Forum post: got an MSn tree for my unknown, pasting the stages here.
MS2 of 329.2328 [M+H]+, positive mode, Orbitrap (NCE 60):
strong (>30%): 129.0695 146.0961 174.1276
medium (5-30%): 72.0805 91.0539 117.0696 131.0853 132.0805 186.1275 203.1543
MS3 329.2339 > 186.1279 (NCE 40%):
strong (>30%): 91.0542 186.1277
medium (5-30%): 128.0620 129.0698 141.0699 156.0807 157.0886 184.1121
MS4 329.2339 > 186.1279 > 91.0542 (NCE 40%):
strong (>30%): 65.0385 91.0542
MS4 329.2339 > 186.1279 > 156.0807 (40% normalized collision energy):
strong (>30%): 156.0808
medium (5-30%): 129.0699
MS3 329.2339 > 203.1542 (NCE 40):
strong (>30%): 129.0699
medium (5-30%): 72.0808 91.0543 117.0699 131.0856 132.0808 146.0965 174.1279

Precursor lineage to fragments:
C19H29N4O+ -(C6H13N3O)-> C13H16N+ -(C6H9N)-> C7H7+
C19H29N4O+ -(C6H13N3O)-> C13H16N+ -(C2H6)-> C11H10N+
C19H29N4O+ -(C6H10N2O)-> C13H19N2+
Write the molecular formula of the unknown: C19H28N4O
Structure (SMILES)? CC(c1nc(C(C)(C)C)no1)N1CC(CN)C(c2ccccc2)C1
